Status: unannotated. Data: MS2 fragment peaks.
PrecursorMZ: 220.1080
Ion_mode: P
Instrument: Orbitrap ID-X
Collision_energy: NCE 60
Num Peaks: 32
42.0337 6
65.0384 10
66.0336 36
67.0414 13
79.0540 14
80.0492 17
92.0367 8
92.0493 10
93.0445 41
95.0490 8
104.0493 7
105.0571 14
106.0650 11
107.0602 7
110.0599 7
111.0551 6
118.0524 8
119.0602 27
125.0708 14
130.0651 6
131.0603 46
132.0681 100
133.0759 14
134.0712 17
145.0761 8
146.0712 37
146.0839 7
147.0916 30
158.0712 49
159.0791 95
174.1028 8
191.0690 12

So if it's [M+H]+, the molecule itself is 220.1080 - 1.0073 = 219.1007 Da.
We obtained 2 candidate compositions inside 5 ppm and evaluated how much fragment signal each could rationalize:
C11H13N3O2 -0.2 ppm, 100%
C6H14ClN7 +3.7 ppm, 14%
Peak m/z 159.0791 is consistent with C9H9N3+, a subformula of C11H13N3O2 but not of C6H14ClN7.
Most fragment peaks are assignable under C11H13N3O2, so it is kept (-0.2 ppm, RDBE 7).
Here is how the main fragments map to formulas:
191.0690 C9H9N3O2+, loss of C2H5
174.1028 C10H12N3+, loss of formic acid (or H2O + CO) (CH2O2)
159.0791 C9H9N3+, loss of C2H5O2
158.0712 C9H8N3+, loss of C2H6O2
146.0712 C8H8N3+, loss of C3H6O2
145.0761 C9H9N2+, loss of C2H5NO2
134.0712 C7H8N3+, loss of C4H6O2
Cleavage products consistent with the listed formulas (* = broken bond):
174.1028 *c1cc(C)n2ncc(C(C)C)c2n1
134.0712 *c1cc(C)n2ncc(*)c2n1
Conclusion: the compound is Cc1cc(C(=O)O)nc2c(C(C)C)cnn12, formula C11H13N3O2.
